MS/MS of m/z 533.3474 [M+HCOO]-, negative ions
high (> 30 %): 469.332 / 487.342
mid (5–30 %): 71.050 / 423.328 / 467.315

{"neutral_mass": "488.3502", "formula": "C30H48O5", "fragments": "487.342 C30H47O5-, 469.332 C30H45O4-, 423.328 C29H43O2-, 71.050 C4H7O-", "neutral_losses": "CH2O2 (formic acid from the adduct) to 487.342", "np_class": "Terpenoids / Triterpenoids / Ursane and Taraxastane triterpenoids", "groups": "carboxylic acid, alcohol", "smiles": "CC1CCC2(C(=O)O)CCC3(C)C(=CCC4C5(C)CC(O)C(O)C(C)(C)C5CCC43C)C2C1(C)O", "name": "Tormentic acid", "instrument": "Orbitrap ID-X", "collision_energy": "60% (normalized)"}
